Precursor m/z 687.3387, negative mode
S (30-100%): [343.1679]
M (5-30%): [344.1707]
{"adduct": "[2M-H]-", "formula": "C19H24N2O4", "fragments": "343.1679 C19H23N2O4-", "instrument": "Bruker timsTOF Pro 2", "collision_energy": "40 eV", "ccs": "260.0"}
